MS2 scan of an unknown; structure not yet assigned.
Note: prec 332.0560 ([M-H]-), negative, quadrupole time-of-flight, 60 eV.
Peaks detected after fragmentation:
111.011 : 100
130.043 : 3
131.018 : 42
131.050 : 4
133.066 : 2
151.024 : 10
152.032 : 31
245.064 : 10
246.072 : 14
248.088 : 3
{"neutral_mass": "333.0635", "precursor_ion": "C17H12F2NO2S-", "fragments": "152.032 C8H4F2N-, 111.011 C8HN-", "formula": "C17H13F2NO2S", "rdbe": "11", "groups": "aniline nitrogen; sulfonamide; benzene ring; aryl fluoride; alkyne", "smiles": "C#Cc1cc(F)c(NS(=O)(=O)c2ccc3c(c2)CCC3)c(F)c1"}
